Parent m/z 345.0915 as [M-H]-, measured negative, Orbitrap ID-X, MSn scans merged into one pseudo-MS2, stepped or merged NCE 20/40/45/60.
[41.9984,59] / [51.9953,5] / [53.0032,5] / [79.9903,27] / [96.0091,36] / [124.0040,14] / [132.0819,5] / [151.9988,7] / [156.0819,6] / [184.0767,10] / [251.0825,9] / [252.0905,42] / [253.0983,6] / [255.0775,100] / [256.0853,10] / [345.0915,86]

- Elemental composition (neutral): C17H18N2O4S
- SMILES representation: c1ccc2c(c1)N(C(=O)c1cc(S(=O)(=O)CC)c[nH]c1=O)CCC2
